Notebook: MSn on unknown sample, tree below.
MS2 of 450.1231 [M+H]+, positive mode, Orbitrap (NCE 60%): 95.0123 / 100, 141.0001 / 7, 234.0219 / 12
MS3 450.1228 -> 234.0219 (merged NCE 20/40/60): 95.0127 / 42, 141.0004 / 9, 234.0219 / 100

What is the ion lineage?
C22H20N5O4S+ -(C11H12N4O)-> C11H8NO3S+
- Assigned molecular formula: C22H19N5O4S
- What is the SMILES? Cc1cc(NC(=O)c2ccco2)sc1C(=O)NC(C(=O)Nc1cn[nH]c1)c1ccccc1
